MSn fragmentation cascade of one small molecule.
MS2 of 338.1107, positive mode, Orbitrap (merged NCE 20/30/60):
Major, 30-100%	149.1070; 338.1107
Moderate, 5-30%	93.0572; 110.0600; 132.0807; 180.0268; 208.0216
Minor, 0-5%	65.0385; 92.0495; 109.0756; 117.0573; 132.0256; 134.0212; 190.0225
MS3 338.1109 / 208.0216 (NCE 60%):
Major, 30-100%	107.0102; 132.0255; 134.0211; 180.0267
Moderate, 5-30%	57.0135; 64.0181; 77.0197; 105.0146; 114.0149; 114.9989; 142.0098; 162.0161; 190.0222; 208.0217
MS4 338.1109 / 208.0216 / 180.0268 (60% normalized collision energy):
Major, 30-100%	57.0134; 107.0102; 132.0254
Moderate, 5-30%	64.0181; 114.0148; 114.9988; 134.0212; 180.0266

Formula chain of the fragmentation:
C16H15F3N3O2+, minus C6H11FN2 gives C10H4F2NO2+, minus CO gives C9H4F2NO+
ADDUCT: [M+H]+
FORMULA: C16H14F3N3O2
SMILES: O=C(c1cc(C(F)(F)F)c[nH]c1=O)N(Cc1ccccn1)C1CC1
